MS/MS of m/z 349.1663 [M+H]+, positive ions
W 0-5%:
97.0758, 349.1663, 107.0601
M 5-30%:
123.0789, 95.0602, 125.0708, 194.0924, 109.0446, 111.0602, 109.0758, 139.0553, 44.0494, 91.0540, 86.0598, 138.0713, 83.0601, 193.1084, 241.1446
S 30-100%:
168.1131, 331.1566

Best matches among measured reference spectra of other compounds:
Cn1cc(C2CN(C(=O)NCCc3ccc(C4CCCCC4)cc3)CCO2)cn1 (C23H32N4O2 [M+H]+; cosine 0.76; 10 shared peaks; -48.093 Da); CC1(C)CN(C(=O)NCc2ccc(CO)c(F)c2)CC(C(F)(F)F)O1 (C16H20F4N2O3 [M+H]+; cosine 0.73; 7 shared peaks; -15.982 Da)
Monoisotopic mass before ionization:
348.1598
Formula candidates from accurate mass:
C17H21FN4O3 (-2.1 ppm), C15H21ClN8 (+3.6 ppm), C10H21FN10OS (-4.1 ppm), C12H24F4N4OS (-4.8 ppm); 34 CHNOPSFCl formulas within 5 ppm
Identify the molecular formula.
C17H21FN4O3
Any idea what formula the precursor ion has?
C17H22FN4O3+
Which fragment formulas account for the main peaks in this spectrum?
331.1566 C17H20FN4O2+, 194.0924 C9H12N3O2+, 168.1131 C8H14N3O+, 125.0708 C6H9N2O+, 123.0789 C6H9N3+, 111.0602 C7H8F+, 109.0446 C7H6F+, 95.0602 C5H7N2+
Do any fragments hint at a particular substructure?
109.0446 = fluorobenzyl; 91.0540 = benzyl/tropylium
What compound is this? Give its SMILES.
Cn1cc(C2CN(C(=O)NCc3ccc(CO)c(F)c3)CCO2)cn1
Instrument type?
Orbitrap ID-X
Which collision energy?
merged NCE 20/30/45/60
